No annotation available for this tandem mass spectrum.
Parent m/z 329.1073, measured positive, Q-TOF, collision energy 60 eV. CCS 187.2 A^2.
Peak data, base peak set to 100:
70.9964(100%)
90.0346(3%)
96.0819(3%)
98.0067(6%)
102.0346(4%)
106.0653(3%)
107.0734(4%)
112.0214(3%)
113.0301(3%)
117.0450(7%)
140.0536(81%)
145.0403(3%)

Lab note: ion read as [M+H]+, so M = 329.1073 - 1.0073 = 328.1000 Da.
Taking C16H16N4O2S from the 72 candidates at 10 ppm (+1.9 ppm error, RDBE 11).
Sub-formulas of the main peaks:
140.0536 C7H10NS+, loss of C9H7N3O2
117.0450 C7H5N2+, loss of C9H12N2O2S
102.0346 C7H4N+, loss of C9H13N3O2S
98.0067 C4H4NS+, loss of C12H13N3O2
90.0346 C6H4N+, loss of C10H13N3O2S
Interpreted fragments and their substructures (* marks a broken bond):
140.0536 *Cc1csc(C(C)C)n1
117.0450 *Nc1ccc(C#N)cc1
102.0346 *c1ccc(C#N)cc1
98.0067 *Cc1csc(*)n1
Output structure CC(C)c1nc(CNC(=O)C(=O)Nc2ccc(C#N)cc2)cs1, formula C16H16N4O2S.
Other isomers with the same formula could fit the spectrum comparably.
